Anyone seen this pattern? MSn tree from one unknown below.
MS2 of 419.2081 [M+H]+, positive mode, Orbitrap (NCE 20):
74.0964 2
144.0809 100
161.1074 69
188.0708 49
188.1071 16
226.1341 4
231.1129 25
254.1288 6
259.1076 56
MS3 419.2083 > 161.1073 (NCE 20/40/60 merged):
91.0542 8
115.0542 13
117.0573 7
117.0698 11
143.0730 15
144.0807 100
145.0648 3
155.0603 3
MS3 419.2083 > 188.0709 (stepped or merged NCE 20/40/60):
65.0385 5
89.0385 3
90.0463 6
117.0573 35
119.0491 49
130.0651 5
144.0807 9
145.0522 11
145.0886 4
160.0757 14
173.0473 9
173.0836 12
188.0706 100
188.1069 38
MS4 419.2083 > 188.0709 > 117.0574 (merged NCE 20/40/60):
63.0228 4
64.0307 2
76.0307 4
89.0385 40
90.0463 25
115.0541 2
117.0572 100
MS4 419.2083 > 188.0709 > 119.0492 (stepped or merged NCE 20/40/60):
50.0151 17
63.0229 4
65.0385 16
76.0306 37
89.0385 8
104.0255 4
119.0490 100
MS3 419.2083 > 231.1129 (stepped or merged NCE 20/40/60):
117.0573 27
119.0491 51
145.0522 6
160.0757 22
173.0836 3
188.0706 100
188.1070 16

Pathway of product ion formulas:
C24H27N4O3+ -(C14H14N2O3)-> C10H13N2+
C24H27N4O3+ -(C13H17N3O)-> C11H10NO2+ -(C3H3O2)-> C8H7N+
C24H27N4O3+ -(C11H12N2O)-> C13H15N2O2+
1. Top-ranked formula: C24H26N4O3
2. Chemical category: Organic acids and derivatives > Carboxylic acids and derivatives
3. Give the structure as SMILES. COc1ccc2c(c1)cc(C(=O)NC(C)C(=O)NCCc1c[nH]c3ccccc13)n2C
